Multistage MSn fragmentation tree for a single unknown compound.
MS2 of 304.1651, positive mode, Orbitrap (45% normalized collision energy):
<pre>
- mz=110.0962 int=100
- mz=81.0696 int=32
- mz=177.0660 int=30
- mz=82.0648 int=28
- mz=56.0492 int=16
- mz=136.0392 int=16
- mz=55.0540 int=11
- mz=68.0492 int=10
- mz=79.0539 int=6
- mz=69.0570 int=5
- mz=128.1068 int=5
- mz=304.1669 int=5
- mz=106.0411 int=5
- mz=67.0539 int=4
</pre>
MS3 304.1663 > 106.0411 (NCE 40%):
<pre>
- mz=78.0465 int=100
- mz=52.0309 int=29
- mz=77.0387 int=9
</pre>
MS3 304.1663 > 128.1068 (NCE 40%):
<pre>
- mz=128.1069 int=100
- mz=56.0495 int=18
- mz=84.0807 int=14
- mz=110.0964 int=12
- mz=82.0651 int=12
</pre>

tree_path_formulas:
C16H22N3O3+ -(C9H16N3O2)-> C7H6O+
- Which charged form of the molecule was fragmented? [M+H]+
- Formula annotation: C16H21N3O3
- Write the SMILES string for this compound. CN(C(=O)Cc1ccc([N+](=O)[O-])cc1)C1CN2CCC1CC2
